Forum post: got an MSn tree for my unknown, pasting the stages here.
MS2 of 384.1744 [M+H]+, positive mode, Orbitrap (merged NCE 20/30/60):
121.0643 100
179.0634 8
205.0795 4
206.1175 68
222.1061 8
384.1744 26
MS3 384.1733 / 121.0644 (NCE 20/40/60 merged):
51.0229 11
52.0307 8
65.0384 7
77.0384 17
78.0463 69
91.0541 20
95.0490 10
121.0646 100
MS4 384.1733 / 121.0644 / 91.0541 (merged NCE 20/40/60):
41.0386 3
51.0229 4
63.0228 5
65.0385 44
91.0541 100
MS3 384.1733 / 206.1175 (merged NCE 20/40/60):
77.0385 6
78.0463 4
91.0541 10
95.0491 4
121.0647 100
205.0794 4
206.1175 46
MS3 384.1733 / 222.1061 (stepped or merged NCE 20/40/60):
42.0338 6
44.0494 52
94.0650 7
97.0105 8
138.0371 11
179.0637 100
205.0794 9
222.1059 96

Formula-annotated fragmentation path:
C21H26N3O2S+, minus C13H17N3OS gives C8H9O+, minus CH2O gives C7H7+
C21H26N3O2S+, minus C9H10N2S gives C12H16NO2+
C21H26N3O2S+, minus C10H10O2 gives C11H16N3S+
formula: C21H25N3O2S
smiles: COc1ccc(CCC(=O)NCCn2nc(C)c(-c3cccs3)c2C)cc1
